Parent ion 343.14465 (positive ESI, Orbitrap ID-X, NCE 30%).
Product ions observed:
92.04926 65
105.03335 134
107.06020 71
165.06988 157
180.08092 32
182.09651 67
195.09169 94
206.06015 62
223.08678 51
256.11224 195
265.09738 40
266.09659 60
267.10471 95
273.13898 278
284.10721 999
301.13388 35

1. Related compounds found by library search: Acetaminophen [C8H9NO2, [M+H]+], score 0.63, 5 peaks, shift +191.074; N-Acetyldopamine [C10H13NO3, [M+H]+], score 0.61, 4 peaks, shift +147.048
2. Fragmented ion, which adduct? [M+H]+
3. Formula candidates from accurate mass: C16H23ClF4O (+0.1 ppm), C16H24Cl2N4 (-1.3 ppm), C22H18N2O2 (+1.6 ppm), C10H21F2N6O3P (-2.1 ppm), C12H19FN8OS (-3.7 ppm); 35 CHNOPSFCl formulas within 5 ppm
4. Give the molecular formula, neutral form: C22H18N2O2
5. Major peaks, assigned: 284.10721 C20H14NO+; 273.13898 C19H17N2+; 256.11224 C19H14N+; 165.06988 C13H9+; 105.03335 C7H5O+
6. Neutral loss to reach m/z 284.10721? C2H5NO
7. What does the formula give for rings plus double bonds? 15
8. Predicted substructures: lactam, benzene ring
9. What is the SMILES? c1(C2(c3ccccc3)OC(C)=NN(c3ccccc3)C2=O)ccccc1
